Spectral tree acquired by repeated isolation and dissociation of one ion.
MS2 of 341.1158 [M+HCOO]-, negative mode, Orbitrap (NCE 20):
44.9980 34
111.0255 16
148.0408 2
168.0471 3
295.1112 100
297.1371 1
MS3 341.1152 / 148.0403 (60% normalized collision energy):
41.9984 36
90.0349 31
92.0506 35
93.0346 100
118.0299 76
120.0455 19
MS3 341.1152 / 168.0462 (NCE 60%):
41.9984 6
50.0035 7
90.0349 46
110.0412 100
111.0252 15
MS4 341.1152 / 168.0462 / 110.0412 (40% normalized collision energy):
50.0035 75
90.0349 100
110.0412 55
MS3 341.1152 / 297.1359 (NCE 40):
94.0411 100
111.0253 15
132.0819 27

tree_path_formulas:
C15H18FN2O6-, minus C7H12FNO4 gives C8H6NO2-
C15H18FN2O6-, minus C7H11NO4 gives C8H7FNO2-, minus C2H2O2 gives C6H5FN-
{"formula": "C14H17FN2O4", "smiles": "NC(=O)C1(O)CCN(C(=O)COc2ccccc2F)CC1"}
